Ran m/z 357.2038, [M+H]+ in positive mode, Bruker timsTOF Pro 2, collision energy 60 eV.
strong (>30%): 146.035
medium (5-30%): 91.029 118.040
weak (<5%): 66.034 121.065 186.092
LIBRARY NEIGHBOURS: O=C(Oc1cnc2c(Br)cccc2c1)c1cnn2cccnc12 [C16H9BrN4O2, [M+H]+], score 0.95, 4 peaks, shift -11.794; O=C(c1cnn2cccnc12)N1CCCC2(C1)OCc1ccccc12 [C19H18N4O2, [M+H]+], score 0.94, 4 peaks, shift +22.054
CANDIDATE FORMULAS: C16H33ClO6 (-0.1 ppm), C18H24N6O2 (+1.3 ppm), C20H30F2OS (-5.7 ppm); 49 CHNOPSFCl formulas within 10 ppm
FORMULA: C18H24N6O2
FRAGMENTS: 146.035 C7H4N3O+, 118.040 C6H4N3+, 91.029 C5H3N2+
SMILES: O=C(NC1CCCCC1)N1CCN(C(=O)c2cnn3cccnc23)CC1
